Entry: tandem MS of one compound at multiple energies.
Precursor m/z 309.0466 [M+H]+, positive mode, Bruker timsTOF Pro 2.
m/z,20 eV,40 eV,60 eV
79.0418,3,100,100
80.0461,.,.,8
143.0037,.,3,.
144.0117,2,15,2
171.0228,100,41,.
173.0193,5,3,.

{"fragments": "144.0117 C5H6NO2S+, 79.0418 C5H5N+", "formula": "C14H13ClN2O2S", "smiles": "O=S(=O)(c1cccnc1)N1CCC1c1ccc(Cl)cc1"}
